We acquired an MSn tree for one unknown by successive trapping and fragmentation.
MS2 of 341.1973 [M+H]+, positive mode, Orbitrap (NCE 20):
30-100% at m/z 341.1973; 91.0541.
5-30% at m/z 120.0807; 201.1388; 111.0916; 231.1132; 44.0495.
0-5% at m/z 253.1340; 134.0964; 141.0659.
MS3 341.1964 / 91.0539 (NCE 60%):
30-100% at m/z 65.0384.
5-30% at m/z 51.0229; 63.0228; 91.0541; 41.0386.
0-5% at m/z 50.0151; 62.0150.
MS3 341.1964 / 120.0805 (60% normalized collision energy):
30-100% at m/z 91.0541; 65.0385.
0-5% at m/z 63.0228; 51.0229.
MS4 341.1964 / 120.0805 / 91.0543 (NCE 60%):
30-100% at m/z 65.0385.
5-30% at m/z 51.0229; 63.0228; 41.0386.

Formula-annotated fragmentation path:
C19H25N4O2+, minus C12H18N4O2 gives C7H7+
C19H25N4O2+, minus C11H15N3O2 gives C8H10N+, minus CH3N gives C7H7+
{"formula": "C19H24N4O2", "smiles": "Cn1c(N2CC3CN(Cc4ccccc4)CC3C2)cc(=O)n(C)c1=O"}
